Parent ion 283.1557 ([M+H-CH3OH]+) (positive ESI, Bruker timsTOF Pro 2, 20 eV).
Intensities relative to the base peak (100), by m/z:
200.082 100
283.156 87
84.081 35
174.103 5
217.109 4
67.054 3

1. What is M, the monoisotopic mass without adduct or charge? 314.1743
2. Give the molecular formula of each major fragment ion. 200.082 C11H10N3O+, 174.103 C10H12N3+, 84.081 C5H10N+
3. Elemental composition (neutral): C17H22N4O2
4. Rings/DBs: 9
5. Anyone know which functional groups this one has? methoxy, urea, benzene ring, pyrazole
6. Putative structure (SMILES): COC1(CNC(=O)Nc2cc(C)n(-c3ccccc3)n2)CCC1
